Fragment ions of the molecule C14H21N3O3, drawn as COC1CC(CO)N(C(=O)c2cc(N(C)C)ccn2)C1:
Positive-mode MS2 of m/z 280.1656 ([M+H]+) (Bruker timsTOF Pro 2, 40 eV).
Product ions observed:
80.050 (28), 82.066 (39), 93.058 (25), 94.066 (41), 106.053 (64), 114.092 (29), 121.077 (999), 139.087 (40), 149.072 (62), 167.082 (99), 262.156 (32)
CCS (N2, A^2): 165.0
